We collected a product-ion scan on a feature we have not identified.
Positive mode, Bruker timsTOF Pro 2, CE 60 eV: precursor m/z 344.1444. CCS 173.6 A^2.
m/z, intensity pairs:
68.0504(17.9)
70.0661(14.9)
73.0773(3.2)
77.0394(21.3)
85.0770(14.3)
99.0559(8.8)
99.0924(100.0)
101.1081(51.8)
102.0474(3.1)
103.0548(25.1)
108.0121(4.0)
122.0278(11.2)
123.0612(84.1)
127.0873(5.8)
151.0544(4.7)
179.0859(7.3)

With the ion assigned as [M+H]+, the free molecule has mass 344.1444 - 1.0073 = 343.1371.
58 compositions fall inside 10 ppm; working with C15H22FN3O3S (+1.6 ppm; RDBE 6).
Major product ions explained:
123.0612 C8H8F+, loss of C7H15N3O3S
103.0548 C8H7+, loss of C7H16FN3O3S
101.1081 C5H13N2+, loss of C10H10FNO3S
99.0924 C5H11N2+, loss of C10H12FNO3S
68.0504 C4H6N+, loss of C11H17FN2O3S
Identified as Cc1ccc(CNC(=O)N2CCCN(S(C)(=O)=O)CC2)cc1F (molecular formula C15H22FN3O3S).
